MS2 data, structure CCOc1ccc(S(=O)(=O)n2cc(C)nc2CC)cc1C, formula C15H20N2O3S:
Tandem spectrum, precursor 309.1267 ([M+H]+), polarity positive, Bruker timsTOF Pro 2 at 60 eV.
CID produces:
+++ (30-100%): 77.0390 [C6H5+] 91.0547 [C7H7+]
++ (5-30%): 79.0545 [C6H7+] 105.0339 [C7H5O+] 105.0706 [C8H9+] 106.0416 [C7H6O+] 115.0546 [C9H7+] 123.0446
